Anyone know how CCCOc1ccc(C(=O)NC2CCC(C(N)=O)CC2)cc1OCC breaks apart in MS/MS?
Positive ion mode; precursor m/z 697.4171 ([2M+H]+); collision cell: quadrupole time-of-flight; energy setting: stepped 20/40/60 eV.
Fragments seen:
111.046 21
126.093 177
165.056 20
207.102 169
224.130 53
304.190 66
332.184 26
349.213 999
CCS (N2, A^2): 282.8
